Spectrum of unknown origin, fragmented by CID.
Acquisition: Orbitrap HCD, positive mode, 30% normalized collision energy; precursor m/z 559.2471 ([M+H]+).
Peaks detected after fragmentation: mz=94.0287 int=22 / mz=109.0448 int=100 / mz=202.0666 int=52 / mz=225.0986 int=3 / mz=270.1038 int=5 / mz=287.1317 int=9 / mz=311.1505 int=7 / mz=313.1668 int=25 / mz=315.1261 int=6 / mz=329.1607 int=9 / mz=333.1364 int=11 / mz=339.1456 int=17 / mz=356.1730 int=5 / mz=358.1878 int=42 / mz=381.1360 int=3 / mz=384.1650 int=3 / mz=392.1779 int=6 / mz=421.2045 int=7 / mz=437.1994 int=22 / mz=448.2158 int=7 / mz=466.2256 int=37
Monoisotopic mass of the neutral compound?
558.2391
Elemental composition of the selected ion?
C30H32FN6O4+
Major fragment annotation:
466.2256 C25H29FN5O3+, 437.1994 C24H26FN4O3+, 358.1878 C18H24N5O3+, 109.0448 C7H6F+, 94.0287 C5H4NO+
Formula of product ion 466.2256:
C25H29FN5O3+
From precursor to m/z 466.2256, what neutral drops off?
C5H3NO
Indicative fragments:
109.0448 = fluorobenzyl
So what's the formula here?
C30H31FN6O4
Compute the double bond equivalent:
18
Which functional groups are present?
amide, methoxy, benzene ring, pyrazole, aryl fluoride
What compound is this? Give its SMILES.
COc1c(C)cc(NC(=O)c2nn(Cc3ccc(F)cc3)c3c2CN(C(=O)c2ccc[nH]2)CC3(C)C(N)=O)cc1C
